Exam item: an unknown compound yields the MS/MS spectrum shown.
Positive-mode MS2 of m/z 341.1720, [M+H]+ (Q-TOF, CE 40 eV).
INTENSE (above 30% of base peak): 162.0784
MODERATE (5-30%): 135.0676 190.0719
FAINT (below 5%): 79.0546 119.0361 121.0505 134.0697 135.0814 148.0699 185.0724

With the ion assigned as [M+H]+, the free molecule has mass 341.1720 - 1.0073 = 340.1647.
Taking C17H20N6O2 from the 44 candidates at 10 ppm (-0.1 ppm error, RDBE 11).
Consistent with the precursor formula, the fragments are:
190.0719 C8H8N5O+, loss of C9H13NO
162.0784 C7H8N5+, loss of C10H13NO2
121.0505 C5H5N4+, loss of C12H16N2O2
What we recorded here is N-[2-(2-methoxyphenyl)ethyl]-2-[methyl(7H-purin-6-yl)amino]acetamide, with formula C17H20N6O2 and SMILES c1nc2ncnc(N(C)CC(=O)NCCc3ccccc3OC)c2[nH]1.
